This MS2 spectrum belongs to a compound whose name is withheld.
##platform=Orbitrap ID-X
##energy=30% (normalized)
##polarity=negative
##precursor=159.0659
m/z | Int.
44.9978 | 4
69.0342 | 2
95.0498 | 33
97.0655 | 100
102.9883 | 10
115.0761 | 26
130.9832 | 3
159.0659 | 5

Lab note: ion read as [M-H]-, so M = 159.0659 + 1.0073 = 160.0732 Da.
Only C7H12O4 is consistent with the accurate mass at 5 ppm (-2.4 ppm, RDBE 2).
Given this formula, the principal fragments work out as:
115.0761 C6H11O2-, loss of carbon dioxide (CO2)
97.0655 C6H9O-, loss of CH2O3
95.0498 C6H7O-, loss of CH4O3
44.9978 CHO2-, loss of C6H10O2
Predicted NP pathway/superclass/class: Fatty acids / Fatty Acids and Conjugates
Which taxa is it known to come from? Caenorhabditis elegans
Name: pimelic acid; Formula: C7H12O4; SMILES: C(CCCCC(=O)O)C(=O)O
